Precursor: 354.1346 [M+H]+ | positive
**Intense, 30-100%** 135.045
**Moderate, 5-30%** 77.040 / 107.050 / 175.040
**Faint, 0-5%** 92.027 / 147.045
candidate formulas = C20H19NO5 (+2.8 ppm), C9H23F3N5O2PS (+3.1 ppm), C11H24N5O4PS (-3.8 ppm); 73 CHNOPSFCl formulas within 10 ppm
formula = C20H19NO5
smiles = c1cc(C(=O)NCc2c(C(=O)OCC)oc3ccccc23)ccc1OC
name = ethyl 3-{[(4-methoxyphenyl)formamido]methyl}-1-benzofuran-2-carboxylate
instrument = Bruker timsTOF Pro 2
collision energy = 40 eV
ccs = 187.8
